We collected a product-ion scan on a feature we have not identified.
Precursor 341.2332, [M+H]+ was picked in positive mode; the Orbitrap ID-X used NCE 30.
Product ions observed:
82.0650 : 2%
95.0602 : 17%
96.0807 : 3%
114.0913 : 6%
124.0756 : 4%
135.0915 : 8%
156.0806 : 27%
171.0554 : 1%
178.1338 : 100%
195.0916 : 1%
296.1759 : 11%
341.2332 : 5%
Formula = C20H28N4O
Smiles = O=C(CN1CCC(Cc2cnn(C)c2)C1)Nc1ccccc1C(C)C
